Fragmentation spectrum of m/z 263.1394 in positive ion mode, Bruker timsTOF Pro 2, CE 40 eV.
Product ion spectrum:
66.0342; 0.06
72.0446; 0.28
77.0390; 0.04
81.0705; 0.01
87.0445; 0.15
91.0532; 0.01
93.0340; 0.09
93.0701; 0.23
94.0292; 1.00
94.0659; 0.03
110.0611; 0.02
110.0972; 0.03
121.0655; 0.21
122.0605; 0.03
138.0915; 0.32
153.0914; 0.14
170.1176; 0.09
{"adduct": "[M+H]+", "fragments": "138.0915 C8H12NO+; 94.0292 C5H4NO+; 72.0446 C3H6NO+", "formula": "C14H18N2O3", "rdbe": "7", "smiles": "COC(=O)C1C2CCC(C2)C1NC(=O)c1ccc[nH]1", "name": "methyl 3-(1H-pyrrole-2-amido)bicyclo[2.2.1]heptane-2-carboxylate"}
